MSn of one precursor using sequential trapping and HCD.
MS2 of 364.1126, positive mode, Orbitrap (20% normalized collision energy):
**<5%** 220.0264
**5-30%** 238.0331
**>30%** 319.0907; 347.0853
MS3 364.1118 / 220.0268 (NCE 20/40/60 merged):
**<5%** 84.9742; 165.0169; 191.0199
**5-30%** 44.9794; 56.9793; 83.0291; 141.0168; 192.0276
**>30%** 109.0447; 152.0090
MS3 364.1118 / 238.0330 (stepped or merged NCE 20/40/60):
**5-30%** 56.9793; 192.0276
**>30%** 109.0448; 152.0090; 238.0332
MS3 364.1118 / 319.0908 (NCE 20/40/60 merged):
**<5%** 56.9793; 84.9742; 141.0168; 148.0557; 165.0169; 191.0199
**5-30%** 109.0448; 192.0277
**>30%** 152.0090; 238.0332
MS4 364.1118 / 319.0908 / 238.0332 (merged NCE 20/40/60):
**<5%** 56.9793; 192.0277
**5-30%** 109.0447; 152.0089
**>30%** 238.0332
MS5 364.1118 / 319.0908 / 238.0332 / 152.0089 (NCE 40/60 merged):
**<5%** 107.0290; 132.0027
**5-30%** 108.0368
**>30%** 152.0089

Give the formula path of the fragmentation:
C17H19FN3O3S+, minus CH3NO gives C16H16FN2O2S+
1. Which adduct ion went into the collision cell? [M+H]+
2. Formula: C17H18FN3O3S
3. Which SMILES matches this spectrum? Fc1ccccc1Cc1nc(C(=O)N2CCOC(C)C2C(N)=O)cs1
